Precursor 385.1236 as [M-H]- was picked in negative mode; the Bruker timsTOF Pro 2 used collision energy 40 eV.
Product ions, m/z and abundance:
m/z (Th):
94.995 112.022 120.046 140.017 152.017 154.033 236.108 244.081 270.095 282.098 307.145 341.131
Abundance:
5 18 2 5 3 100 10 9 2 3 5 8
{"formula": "C20H22N2O4S", "smiles": "s1c(CNC(C)=O)ccc1C(=O)N1CCC(C(=O)O)(c2ccccc2)CC1", "name": "1-[5-(acetamidomethyl)thiophene-2-carbonyl]-4-phenylpiperidine-4-carboxylic acid"}
